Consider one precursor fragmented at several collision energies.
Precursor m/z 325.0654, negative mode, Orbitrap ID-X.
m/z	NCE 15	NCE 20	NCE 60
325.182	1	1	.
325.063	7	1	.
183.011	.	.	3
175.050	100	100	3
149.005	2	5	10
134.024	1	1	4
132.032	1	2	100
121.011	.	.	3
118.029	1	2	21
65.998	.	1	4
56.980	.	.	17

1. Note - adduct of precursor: [M-H]-
2. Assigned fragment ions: 132.032 C7H4N2O-, 118.029 C7H4NO-
3. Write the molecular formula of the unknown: C17H14N2O3S
4. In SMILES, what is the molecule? OC(CNc1nc2ccccc2o1)c1ccc(-c2ccco2)s1
